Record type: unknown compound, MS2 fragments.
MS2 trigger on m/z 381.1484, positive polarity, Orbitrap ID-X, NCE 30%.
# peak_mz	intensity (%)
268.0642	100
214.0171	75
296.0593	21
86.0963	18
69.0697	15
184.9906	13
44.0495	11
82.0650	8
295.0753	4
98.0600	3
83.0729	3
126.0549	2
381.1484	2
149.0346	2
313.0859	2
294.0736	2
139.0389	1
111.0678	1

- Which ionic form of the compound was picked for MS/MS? [M+H]+
- Formula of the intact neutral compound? C18H24N2O5S
- What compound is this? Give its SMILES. C=CCC(C)NC(=O)C1CCN(S(=O)(=O)c2ccc(C(=O)O)cc2)CC1
